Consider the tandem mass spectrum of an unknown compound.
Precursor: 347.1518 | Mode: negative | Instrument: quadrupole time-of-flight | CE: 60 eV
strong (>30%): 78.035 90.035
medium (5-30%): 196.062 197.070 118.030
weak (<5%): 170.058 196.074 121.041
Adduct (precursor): [M-H]-
Which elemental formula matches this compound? C20H20N4O2
Any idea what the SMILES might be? Cc1ccc(CNC(=O)c2cccc(NC(=O)c3cccnc3)c2)n1C
